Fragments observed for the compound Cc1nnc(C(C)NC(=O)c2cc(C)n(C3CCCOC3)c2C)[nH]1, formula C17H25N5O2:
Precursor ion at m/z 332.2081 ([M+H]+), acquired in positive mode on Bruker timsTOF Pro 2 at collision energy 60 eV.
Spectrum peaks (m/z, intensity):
122.0606:100[C7H8NO+] 206.1185:15[C12H16NO2+] 94.0659:10[C6H8N+] 85.0656:7[C5H9O+]
Collision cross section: 185.3
